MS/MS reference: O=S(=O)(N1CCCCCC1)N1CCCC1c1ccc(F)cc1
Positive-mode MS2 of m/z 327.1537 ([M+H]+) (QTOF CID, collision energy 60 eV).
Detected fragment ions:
m/z 109.0452 [1000] 134.0531 [138] 133.0453 [99] 95.0293 [89] 98.0967 [83] 115.0546 [77] 127.0547 [68] 147.0607 [68] 83.0292 [66] 128.0621 [61] 129.0701 [59] 70.0653 [59] 149.0764 [58] 146.0531 [48] 122.0410 [47] 121.0452 [38] 101.0385 [27] 164.0879 [25].
CCS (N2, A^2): 164.0
